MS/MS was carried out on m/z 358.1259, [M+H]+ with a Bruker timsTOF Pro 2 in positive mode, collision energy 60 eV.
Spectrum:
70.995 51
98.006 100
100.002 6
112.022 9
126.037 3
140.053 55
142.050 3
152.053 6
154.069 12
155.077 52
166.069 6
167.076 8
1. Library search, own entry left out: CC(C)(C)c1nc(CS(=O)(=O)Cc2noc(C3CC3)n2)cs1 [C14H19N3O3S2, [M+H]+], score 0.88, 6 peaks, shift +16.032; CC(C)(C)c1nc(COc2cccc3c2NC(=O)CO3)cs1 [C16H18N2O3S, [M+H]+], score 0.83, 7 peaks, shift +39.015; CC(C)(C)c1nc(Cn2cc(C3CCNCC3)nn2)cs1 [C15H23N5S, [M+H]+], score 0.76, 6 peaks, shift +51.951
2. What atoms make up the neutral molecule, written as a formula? C15H23N3O3S2
3. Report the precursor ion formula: C15H24N3O3S2+
4. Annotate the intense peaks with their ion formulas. 155.077 C8H13NS+; 154.069 C8H12NS+; 152.053 C8H10NS+; 140.053 C7H10NS+; 98.006 C4H4NS+
5. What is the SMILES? CC(C)c1noc(C(C)S(=O)(=O)Cc2csc(C(C)(C)C)n2)n1
6. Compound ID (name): 5-{1-[(2-tert-butyl-1,3-thiazol-4-yl)methanesulfonyl]ethyl}-3-(propan-2-yl)-1,2,4-oxadiazole
